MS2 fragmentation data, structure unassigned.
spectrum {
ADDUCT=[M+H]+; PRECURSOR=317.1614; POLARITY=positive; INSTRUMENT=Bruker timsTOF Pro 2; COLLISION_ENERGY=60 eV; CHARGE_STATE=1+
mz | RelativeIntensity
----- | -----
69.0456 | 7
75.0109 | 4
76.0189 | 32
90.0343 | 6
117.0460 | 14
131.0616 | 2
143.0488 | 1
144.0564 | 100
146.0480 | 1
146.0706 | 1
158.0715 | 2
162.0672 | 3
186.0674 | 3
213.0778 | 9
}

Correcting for [M+H]+, the parent compound comes out at 317.1614 - 1.0073 = 316.1541 Da.
Tolerance 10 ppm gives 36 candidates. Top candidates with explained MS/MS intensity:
C16H20N4O3 +1.8 ppm, 100%
C14H25N2O4P -3.4 ppm, 98%
C9H17FN10O2 +6.7 ppm, 99%
Tie-break: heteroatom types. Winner C16H20N4O3 (+1.8 ppm, RDBE 9); runner-up C9H17FN10O2 needs more element kinds.
Main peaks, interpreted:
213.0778 C11H9N4O+, loss of C5H12O2
144.0564 C8H6N3+, loss of C8H15NO3
117.0460 C7H5N2+, loss of C9H16N2O3
76.0189 C5H2N+, loss of C11H19N3O3
69.0456 C3H5N2+, loss of C13H16N2O3
For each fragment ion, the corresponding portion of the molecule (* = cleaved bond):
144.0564 *c1cc(-n2cccn2)ccn1
76.0189 *c1ccnc(*)c1
69.0456 *n1cccn1
This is 2-[(2S,4S)-4-methoxy-2-(methoxymethyl)pyrrolidine-1-carbonyl]-4-(1H-pyrazol-1-yl)pyridine (C16H20N4O3): c1cnc(C(=O)N2CC(OC)CC2COC)cc1-n1cccn1
